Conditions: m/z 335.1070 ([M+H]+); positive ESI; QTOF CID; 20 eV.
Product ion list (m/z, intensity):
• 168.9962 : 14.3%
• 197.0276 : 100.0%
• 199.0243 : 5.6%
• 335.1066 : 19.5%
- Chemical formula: C16H18N2O4S
- Write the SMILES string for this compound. CCS(=O)(=O)c1ccccc1C(=O)N(C)c1ccc(OC)nc1
